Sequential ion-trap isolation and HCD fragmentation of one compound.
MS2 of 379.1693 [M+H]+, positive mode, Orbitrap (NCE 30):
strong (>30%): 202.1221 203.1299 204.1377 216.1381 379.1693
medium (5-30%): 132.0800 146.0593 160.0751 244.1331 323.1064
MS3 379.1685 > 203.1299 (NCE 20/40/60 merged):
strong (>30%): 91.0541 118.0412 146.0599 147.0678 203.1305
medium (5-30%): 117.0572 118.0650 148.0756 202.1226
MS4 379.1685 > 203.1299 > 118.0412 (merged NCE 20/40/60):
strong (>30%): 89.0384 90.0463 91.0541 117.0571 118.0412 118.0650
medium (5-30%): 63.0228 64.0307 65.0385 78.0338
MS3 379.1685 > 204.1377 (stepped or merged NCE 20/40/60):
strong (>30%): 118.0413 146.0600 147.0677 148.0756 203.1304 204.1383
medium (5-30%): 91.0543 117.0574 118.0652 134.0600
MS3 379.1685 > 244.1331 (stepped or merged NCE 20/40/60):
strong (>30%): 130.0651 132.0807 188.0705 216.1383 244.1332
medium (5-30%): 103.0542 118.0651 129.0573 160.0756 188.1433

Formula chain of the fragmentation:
C19H27N2O4S+ -(C6H10NO3S)-> C13H17NO+
C19H27N2O4S+ -(C6H9NO3S)-> C13H18NO+
C19H27N2O4S+ -(C4H9NO2S)-> C15H18NO2+
- Elemental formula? C19H26N2O4S
- Compound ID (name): EiM08-38392
- Suggested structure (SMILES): CC(C)CCn1ccc2c(OCC(=O)NC3CCS(=O)(=O)C3)cccc21
